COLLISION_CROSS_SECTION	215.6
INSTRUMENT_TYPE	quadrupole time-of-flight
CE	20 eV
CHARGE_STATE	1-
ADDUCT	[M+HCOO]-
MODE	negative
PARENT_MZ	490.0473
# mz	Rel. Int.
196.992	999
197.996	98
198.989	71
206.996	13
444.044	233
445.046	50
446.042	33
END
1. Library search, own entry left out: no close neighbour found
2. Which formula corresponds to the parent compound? C20H14Cl2FN5O2
3. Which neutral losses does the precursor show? CH2O2 (formic acid from the adduct) to 444.044
4. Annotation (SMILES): Cc1nn(-c2ccc(Cl)cc2)cc1C(=O)NCc1noc(-c2ccc(Cl)cc2F)n1
